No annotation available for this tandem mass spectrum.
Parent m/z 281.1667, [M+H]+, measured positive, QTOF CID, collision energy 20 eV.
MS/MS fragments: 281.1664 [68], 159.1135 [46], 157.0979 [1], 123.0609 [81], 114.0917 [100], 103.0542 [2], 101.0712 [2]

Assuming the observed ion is [M+H]+, M is 281.1667 - 1.0073 = 280.1594 Da.
Entry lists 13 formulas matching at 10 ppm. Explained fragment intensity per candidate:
C12H22F2N2O3 -1.5 ppm, 64%
C15H21FN2O2 +2.6 ppm, 100%
C10H24N4O3S +9.0 ppm, 64%
C12H25FN2O2S -9.5 ppm, 64%
Final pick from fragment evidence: C15H21FN2O2, at +2.6 ppm, RDBE 6.
Top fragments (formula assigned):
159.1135 C7H15N2O2+, loss of C8H7F
123.0609 C8H8F+, loss of C7H14N2O2
114.0917 C6H12NO+, loss of C9H10FNO
Proposed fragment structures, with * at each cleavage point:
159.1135 *NC(=O)CN1CCOC(C)C1
123.0609 *C(C)c1ccc(F)cc1
114.0917 *CN1CCOC(C)C1
Hence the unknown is CC1CN(CC(=O)NC(C)c2ccc(F)cc2)CCO1, corresponding to C15H21FN2O2.
